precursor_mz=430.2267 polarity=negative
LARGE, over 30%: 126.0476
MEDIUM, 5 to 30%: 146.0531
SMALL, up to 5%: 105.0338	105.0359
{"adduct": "[M-H]-", "formula": "C19H31F2N5O4", "smiles": "COCC1(CNC(=O)Nc2cn(C)nc2C(F)F)CCN(C(=O)OC(C)(C)C)CC1", "instrument": "Bruker timsTOF Pro 2", "collision_energy": "40 eV", "ccs": "215.0"}
